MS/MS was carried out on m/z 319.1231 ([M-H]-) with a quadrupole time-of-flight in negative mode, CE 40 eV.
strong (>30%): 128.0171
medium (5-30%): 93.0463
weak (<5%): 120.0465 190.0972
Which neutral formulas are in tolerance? C15H20N4O2S (-1.0 ppm), C12H21ClF4N2O (+7.9 ppm), C7H16F4N8O2 (-8.9 ppm); 47 CHNOPSFCl formulas within 10 ppm. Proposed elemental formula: C15H20N4O2S. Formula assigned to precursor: C15H19N4O2S-. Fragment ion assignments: 128.0171 C5H6NOS-, 93.0463 C5H5N2-. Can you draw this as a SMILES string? Cc1sc(=O)n(CCC(=O)NCCNc2ccccn2)c1C.
